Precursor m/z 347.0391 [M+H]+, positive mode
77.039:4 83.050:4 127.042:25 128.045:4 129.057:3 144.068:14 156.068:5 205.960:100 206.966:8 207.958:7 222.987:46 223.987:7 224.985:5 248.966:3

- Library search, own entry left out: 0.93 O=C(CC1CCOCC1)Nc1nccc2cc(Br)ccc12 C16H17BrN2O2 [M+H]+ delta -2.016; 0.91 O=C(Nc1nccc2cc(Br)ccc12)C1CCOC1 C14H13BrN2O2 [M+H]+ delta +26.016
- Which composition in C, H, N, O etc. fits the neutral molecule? C16H15BrN2O2
- Ion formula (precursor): C16H16BrN2O2+
- Which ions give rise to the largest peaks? 222.987 C9H8BrN2+; 205.960 C9H5BrN+; 156.068 C10H8N2+; 144.068 C9H8N2+; 129.057 C9H7N+; 127.042 C9H5N+; 83.050 C5H7O+; 77.039 C6H5+
- m/z 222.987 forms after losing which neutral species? C7H8O2
- Which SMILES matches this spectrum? O=C(Nc1nccc2cc(Br)ccc12)C1CC12CCOC2
- State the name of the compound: N-(6-bromoisoquinolin-1-yl)-5-oxaspiro[2.4]heptane-1-carboxamide
- Instrument: Bruker timsTOF Pro 2
- Energy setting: 60 eV
- CCS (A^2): 171.0
